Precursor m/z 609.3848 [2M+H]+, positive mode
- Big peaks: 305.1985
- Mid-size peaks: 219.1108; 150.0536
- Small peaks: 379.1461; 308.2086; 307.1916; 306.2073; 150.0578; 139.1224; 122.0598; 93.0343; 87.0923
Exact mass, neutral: 304.1899
Elemental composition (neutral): C16H24N4O2
Output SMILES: CCc1cc(C(=O)N2CCC(N3CCNCC3)C2)cc(=O)[nH]1
Name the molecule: 6-ethyl-4-[3-(piperazin-1-yl)pyrrolidine-1-carbonyl]-1,2-dihydropyridin-2-one
Instrument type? Bruker timsTOF Pro 2
Which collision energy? 20/40/60 eV combined
